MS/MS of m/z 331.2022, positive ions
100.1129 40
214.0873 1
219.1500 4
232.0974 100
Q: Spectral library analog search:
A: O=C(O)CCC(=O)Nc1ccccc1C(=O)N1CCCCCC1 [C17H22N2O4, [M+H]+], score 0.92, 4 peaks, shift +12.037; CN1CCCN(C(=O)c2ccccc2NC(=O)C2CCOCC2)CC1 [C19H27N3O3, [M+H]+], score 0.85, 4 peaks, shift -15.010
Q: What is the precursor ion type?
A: [M+H]+
Q: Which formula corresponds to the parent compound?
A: C19H26N2O3
Q: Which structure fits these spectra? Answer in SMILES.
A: CC1CCN(C(=O)c2ccccc2NC(=O)C2CCOCC2)CC1
Q: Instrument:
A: Bruker timsTOF Pro 2
Q: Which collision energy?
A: 20 eV
Q: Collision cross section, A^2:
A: 259.6
